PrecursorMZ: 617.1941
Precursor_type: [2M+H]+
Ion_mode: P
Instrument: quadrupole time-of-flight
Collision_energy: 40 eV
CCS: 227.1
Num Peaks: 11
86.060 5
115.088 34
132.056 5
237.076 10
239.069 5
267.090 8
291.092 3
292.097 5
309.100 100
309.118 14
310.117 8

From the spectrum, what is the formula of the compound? C15H17ClN2O3
Compound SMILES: O=C1CCN(C(=O)C2COc3ccc(Cl)cc3C2)CCN1
